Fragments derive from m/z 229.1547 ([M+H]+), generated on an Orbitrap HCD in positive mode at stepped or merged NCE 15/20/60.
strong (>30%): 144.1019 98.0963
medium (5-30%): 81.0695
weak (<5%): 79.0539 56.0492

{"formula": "C11H20N2O3", "groups": "carboxylic acid; urea", "smiles": "CC(C)NC(=O)NC1(C(=O)O)CCCCC1"}
